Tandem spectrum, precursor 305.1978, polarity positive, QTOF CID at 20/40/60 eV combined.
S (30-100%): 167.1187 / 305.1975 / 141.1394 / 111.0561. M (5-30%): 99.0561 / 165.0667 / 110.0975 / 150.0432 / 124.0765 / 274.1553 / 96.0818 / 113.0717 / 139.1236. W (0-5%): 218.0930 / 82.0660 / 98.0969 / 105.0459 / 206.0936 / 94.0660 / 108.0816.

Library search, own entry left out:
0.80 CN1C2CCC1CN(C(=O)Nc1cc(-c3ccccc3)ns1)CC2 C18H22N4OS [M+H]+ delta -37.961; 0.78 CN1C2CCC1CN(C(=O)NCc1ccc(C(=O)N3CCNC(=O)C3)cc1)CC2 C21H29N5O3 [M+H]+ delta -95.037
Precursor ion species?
[M+H]+
Elemental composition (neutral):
C16H24N4O2
Can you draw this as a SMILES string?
C(=O)(Nc1cc(C)cnc1OC)N1CCCC2CN(C)CC21
